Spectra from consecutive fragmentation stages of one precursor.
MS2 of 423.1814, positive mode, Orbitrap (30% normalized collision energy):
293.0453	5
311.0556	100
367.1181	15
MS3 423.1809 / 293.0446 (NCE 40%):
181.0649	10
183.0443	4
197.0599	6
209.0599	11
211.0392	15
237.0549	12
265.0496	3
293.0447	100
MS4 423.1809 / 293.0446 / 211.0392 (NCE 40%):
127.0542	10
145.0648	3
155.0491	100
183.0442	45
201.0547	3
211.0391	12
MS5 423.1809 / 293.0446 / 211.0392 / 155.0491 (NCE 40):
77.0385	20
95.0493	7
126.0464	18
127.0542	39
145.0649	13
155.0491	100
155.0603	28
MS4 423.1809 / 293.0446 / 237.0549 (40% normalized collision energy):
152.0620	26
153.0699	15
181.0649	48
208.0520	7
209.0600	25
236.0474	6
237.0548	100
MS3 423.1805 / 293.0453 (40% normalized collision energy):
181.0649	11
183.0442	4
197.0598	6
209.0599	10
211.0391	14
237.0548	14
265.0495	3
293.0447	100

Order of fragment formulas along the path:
C25H27O6+, minus C8H18O gives C17H9O5+, minus C2O2 gives C15H9O3+
{"adduct": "[M+H]+", "formula": "C25H26O6", "class": "Isoflavans", "smiles": "CC(C)=CCc1c(O)c(CC=C(C)C)c2occ(-c3ccc(O)cc3O)c(=O)c2c1O", "name": "8-prenylluteone", "reported_from": "Erythrina sigmoidea, Erythrina senegalensis, Erythrina vogelii, Erythrina burttii"}
